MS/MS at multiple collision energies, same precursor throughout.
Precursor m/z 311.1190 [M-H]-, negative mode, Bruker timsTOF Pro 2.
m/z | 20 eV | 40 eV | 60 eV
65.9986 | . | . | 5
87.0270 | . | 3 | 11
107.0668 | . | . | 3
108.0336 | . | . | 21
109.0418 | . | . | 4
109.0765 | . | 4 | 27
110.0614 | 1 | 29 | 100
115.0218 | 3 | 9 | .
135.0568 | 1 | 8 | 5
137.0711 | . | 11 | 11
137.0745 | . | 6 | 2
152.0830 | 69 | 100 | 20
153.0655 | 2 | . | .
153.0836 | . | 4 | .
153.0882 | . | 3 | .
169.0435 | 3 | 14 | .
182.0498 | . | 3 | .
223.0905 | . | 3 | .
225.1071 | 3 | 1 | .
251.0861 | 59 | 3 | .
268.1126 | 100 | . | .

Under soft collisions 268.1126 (C12H18N3O2S-) leads; under hard collisions 110.0614 (C6H8NO-) leads.
Q: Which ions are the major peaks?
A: 268.1126 C12H18N3O2S-; 251.0861 C12H15N2O2S-; 169.0435 C7H9N2OS-; 137.0711 C7H9N2O-; 110.0614 C6H8NO-; 109.0765 C6H9N2-; 108.0336 C5H4N2O-; 87.0270 C4H7S-
Q: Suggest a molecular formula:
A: C13H20N4O3S
Q: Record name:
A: {2-[(4-hydroxy-6-propylpyrimidin-2-yl)sulfanyl]-3-methylbutanoyl}urea
Q: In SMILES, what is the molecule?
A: CCCc1cc(O)nc(SC(C(=O)NC(N)=O)C(C)C)n1
